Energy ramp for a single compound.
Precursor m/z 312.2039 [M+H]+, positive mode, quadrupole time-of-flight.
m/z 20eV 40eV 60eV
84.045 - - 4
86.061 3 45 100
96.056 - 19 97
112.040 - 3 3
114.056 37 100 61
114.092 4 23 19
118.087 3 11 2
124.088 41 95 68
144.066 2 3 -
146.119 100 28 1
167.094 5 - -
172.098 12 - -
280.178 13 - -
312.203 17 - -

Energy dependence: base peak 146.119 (C7H16NO2+) at low CE -> 86.061 (C4H8NO+) at high CE.
FORMULA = C14H25N5O3
SMILES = CCn1nc(C)c(CNC(=O)N2CCOCC2CCOC)n1
